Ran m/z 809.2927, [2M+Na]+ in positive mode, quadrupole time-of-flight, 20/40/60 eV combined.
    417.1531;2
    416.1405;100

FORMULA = C17H18F3N7O
PRECURSOR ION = C34H36F6N14NaO2+
